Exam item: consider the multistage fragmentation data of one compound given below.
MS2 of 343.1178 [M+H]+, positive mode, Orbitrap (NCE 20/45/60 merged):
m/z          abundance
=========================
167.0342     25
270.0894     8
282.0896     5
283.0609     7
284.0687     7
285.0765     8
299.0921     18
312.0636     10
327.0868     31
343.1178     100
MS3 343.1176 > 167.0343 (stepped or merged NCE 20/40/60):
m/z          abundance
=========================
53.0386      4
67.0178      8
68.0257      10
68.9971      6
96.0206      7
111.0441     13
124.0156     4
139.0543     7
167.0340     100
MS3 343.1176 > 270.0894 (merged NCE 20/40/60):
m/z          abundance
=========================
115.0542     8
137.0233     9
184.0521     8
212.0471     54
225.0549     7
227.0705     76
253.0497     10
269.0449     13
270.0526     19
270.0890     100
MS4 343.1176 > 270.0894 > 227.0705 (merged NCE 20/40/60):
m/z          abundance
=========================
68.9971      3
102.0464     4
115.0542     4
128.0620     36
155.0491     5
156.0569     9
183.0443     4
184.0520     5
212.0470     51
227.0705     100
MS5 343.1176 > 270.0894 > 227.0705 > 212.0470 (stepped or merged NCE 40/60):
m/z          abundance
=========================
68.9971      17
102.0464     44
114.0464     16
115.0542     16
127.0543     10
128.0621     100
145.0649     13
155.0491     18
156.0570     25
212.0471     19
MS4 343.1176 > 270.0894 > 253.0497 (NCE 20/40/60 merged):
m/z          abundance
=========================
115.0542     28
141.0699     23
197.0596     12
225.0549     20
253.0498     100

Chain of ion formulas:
C19H19O6+ -(C3H5O2)-> C16H14O4+ -(C2H3O)-> C14H11O3+ -(CH3)-> C13H8O3+
C19H19O6+ -(C3H5O2)-> C16H14O4+ -(CH5)-> C15H9O4+
FORMULA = C19H18O6
CLASS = Phenylpropanoids and polyketides > Flavonoids > O-methylated flavonoids
NAME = 5,7,3',4'-Tetramethoxyflavone
SMILES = COc1cc(OC)c2c(=O)cc(-c3ccc(OC)c(OC)c3)oc2c1
